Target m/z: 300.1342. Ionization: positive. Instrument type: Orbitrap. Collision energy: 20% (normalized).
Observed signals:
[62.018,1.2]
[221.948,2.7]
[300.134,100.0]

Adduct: [M+H]+
Neutral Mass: 299.1270
Formula: C16H17N3O3
